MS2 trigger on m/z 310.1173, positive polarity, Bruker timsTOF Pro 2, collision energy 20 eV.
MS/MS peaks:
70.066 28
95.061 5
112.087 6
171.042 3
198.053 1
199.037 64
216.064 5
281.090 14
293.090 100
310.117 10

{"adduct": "[M+H]+", "formula": "C15H14F3N3O", "smiles": "NC1(c2noc(C=Cc3ccc(C(F)(F)F)cc3)n2)CCC1"}
